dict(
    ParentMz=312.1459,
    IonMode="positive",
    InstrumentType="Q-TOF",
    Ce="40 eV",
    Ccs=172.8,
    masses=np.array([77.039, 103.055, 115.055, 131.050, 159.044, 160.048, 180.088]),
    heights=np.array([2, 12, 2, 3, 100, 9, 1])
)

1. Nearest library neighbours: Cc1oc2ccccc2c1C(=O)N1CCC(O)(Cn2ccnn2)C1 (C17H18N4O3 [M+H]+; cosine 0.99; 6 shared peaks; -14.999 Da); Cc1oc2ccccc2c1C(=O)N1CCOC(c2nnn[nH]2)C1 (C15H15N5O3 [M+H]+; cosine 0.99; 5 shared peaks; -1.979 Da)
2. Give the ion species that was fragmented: [M+H]+
3. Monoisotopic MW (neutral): 311.1382
4. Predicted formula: C16H17N5O2
5. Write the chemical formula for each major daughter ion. 159.044 C10H7O2+, 103.055 C8H7+
6. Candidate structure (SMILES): Cc1c(C(=O)N2CCCC(c3nnn[nH]3)C2)oc2ccccc12
